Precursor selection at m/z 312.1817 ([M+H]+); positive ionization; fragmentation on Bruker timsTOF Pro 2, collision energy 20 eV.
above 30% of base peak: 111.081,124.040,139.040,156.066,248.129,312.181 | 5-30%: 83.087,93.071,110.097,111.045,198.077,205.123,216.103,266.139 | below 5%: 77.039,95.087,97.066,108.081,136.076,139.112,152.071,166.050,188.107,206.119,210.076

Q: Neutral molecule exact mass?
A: 311.1733
Q: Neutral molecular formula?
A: C16H25NO5
Q: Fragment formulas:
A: 266.139 C14H20NO4+, 248.129 C14H18NO3+, 198.077 C9H12NO4+, 156.066 C7H10NO3+, 139.040 C7H7O3+, 124.040 C6H6NO2+, 111.081 C7H11O+, 110.097 C7H12N+
Q: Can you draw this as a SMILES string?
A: CCOC1CC(CO)(NC(=O)c2ccc(COC)o2)C1(C)C
